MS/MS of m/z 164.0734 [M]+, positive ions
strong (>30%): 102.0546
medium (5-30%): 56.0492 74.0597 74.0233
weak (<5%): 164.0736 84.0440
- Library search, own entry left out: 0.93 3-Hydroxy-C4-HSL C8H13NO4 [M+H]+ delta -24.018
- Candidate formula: C6H14NO2S+
- Precursor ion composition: C6H14NO2S+
- Main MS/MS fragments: 102.0546 C4H8NO2+; 84.0440 C4H6NO+; 74.0597 C3H8NO+; 74.0233 C2H4NO2+; 56.0492 C3H6N+
- Identify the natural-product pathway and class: Amino acids and Peptides / Small peptides / Aminoacids
- Proposed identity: S-Methyl-L-methionine
- Tentative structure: C[S+](C)CCC(N)C(=O)O
- Which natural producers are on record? Arabidopsis thaliana
- Instrument: Orbitrap ID-X
- Energy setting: NCE 15%
